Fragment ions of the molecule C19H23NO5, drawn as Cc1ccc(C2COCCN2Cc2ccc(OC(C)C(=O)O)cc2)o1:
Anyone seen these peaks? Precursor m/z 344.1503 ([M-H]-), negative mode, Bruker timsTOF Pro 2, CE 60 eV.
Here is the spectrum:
strong (>30%): 77.0402 [C6H5-] 81.0352 [C5H5O-] 105.0351 [C7H5O-] 107.0507 [C7H7O-]
weak (<5%): 166.0880 [C9H12NO2-]
CCS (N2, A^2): 184.5
